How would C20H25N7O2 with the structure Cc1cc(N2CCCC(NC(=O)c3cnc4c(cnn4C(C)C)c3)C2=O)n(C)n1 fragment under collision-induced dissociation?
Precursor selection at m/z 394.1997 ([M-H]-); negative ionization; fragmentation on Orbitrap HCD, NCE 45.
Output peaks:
41.9981:156 [CNO-] 66.0344:91 [C4H4N-] 110.0718:363 [C5H8N3-] 136.0874:129 [C7H10N3-] 160.0873:999 [C9H10N3-] 177.1138:121 [C9H13N4-] 185.0825:53 [C10H9N4-] 203.0931:99 [C10H11N4O-] 205.0723:80 [C9H9N4O2-] 243.1244:244 [C13H15N4O-] 255.1247:66 [C14H15N4O-]
